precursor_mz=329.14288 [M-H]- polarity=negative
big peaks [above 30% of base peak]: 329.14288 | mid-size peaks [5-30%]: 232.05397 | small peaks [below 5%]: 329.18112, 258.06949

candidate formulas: C13H24F2O7 (+3.5 ppm), C17H22N4OS (-3.9 ppm), C17H27FOS2 (+4.3 ppm); 26 CHNOPSFCl formulas within 5 ppm
formula: C17H22N4OS
smiles: Cc1ccccc1Cc1n[nH]c(SCCN2CCCC2)nc1=O
instrument: Orbitrap ID-X
collision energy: 20% (normalized)
